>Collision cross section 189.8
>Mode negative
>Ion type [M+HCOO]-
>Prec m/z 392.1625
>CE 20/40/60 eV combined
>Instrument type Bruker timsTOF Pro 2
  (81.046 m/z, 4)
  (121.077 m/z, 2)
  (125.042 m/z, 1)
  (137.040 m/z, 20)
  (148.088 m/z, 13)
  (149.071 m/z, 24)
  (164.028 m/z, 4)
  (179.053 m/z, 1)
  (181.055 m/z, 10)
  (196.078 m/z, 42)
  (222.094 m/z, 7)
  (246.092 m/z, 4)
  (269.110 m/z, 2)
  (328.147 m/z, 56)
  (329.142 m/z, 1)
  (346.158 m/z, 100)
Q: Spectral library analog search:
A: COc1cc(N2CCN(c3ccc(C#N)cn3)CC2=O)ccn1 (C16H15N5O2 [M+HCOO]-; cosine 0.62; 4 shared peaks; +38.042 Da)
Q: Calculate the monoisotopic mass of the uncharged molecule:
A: 347.1645
Q: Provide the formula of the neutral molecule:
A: C18H22FN3O3
Q: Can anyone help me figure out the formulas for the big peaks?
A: 346.158 C18H21FN3O3-, 328.147 C18H19FN3O2-, 196.078 C10H11FNO2-, 149.071 C8H9N2O-, 137.040 C8H6FO-
Q: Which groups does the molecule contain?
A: amide, alcohol, methoxy, benzene ring, pyrazole, aryl fluoride
Q: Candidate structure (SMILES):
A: COc1ccc(CCC(=O)NC2CC(O)C2n2cc(C)cn2)cc1F
